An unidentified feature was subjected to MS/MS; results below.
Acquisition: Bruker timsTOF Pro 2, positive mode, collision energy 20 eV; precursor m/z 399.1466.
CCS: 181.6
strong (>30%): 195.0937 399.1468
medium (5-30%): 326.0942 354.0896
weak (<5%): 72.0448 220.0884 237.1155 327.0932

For [M+H]+ the neutral molecule weighs 399.1466 - 1.0073 = 398.1393.
formula_candidates=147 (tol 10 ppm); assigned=C20H19FN4O4; error=+0.7 ppm; rdbe=13
Interpreting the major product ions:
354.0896 C18H13FN3O4+, loss of dimethylamine or ethylamine (C2H7N)
326.0942 C17H13FN3O3+, loss of C3H7NO
195.0937 C10H12FN2O+, loss of C10H8N2O3
Possible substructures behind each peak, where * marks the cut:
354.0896 *C(=O)c1cc(NCc2noc(C3COc4ccccc4O3)n2)ccc1F
326.0942 *c1cc(NCc2noc(C3COc4ccccc4O3)n2)ccc1F
195.0937 *CNc1ccc(F)c(C(=O)N(C)C)c1
The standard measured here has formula C20H19FN4O4 and structure N(Cc1noc(C2COc3ccccc3O2)n1)c1ccc(F)c(C(=O)N(C)C)c1.
Isomeric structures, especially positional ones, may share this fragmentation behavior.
